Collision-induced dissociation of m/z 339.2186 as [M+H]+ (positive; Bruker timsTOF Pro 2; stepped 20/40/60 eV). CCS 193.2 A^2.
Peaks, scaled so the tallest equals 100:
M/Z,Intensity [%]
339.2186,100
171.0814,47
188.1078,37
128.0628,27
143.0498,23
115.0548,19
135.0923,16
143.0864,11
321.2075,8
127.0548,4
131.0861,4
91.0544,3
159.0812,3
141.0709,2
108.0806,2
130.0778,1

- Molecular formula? C20H26N4O
- Fragment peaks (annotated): 188.1078 C12H14NO+; 171.0814 C12H11O+; 143.0498 C10H7O+; 128.0628 C10H8+; 115.0548 C9H7+
- Which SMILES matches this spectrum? CN(C)c1ccnc(CNC(=O)c2ccc3c(c2)C(CN)CCC3)c1
- Exam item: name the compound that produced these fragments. 8-(aminomethyl)-N-{[4-(dimethylamino)pyridin-2-yl]methyl}-5,6,7,8-tetrahydronaphthalene-2-carboxamide
